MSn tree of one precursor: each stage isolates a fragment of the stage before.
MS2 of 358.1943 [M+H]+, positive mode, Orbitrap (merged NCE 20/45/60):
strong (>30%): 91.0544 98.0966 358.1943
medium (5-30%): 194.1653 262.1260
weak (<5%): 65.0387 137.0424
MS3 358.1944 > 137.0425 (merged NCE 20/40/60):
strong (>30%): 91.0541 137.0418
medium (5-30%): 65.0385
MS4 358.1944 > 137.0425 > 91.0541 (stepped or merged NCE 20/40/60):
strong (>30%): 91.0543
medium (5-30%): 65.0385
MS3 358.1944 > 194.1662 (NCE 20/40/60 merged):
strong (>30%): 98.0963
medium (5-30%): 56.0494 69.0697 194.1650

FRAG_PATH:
C20H28N3OS+ -(C12H19N3O)-> C8H9S+ -(CH2S)-> C7H7+
C20H28N3OS+ -(C9H8OS)-> C11H20N3+
What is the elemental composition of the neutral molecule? C20H27N3OS. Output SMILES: Cc1cc(C)n(CC2CCN(C(=O)CSCc3ccccc3)CC2)n1.
